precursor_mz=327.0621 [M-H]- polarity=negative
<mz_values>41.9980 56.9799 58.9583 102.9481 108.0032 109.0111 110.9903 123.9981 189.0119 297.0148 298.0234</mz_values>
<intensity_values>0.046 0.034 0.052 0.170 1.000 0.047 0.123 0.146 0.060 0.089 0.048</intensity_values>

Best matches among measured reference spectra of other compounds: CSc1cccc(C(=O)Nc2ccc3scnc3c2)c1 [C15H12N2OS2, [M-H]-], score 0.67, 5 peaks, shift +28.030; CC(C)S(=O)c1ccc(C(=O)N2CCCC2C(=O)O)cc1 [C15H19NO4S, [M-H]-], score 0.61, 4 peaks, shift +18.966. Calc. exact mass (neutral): 328.0704. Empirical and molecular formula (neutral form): C17H16N2OS2. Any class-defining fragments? 41.9980 = cyanate. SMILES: CCSc1cccc(C(=O)Nc2ccc3nc(C)sc3c2)c1. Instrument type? Orbitrap ID-X. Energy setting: 60% (normalized).
